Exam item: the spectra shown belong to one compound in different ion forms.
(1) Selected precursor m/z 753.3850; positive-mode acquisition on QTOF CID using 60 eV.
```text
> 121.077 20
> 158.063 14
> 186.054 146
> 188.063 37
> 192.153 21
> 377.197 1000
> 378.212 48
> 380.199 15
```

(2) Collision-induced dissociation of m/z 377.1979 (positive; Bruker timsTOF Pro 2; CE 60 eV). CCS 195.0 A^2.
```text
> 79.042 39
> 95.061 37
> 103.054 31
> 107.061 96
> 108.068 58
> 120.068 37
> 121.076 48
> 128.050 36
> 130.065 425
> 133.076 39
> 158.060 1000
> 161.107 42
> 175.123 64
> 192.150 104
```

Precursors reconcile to 376.1889 from 753.3850 as [2M+H]+; 376.1906 from 377.1979 as [M+H]+.
formula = C22H24N4O2
fragments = from the [M+H]+ precursor, 192.150 C11H18N3+; 175.123 C11H15N2+; 158.060 C10H8NO+; 130.065 C9H8N+; 107.061 C6H7N2+
smiles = O=C(Cc1cc2ccccc2[nH]c1=O)NCC1CCN(c2ccncc2)CC1
